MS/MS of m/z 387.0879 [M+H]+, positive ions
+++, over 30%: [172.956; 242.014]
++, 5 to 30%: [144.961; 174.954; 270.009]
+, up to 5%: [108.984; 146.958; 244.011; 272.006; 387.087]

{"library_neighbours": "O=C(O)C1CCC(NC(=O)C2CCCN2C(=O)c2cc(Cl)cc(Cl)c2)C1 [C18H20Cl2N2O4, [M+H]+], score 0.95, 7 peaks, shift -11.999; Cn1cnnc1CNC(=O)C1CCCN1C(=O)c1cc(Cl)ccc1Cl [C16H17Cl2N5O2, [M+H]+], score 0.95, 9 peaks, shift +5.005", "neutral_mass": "386.0800", "formula": "C17H20Cl2N2O4", "smiles": "CC(CCC(=O)O)NC(=O)C1CCCN1C(=O)c1cc(Cl)cc(Cl)c1", "name": "4-{[1-(3,5-dichlorobenzoyl)pyrrolidin-2-yl]formamido}pentanoic acid", "instrument": "Bruker timsTOF Pro 2", "collision_energy": "stepped 20/40/60 eV", "ccs": "192.6"}
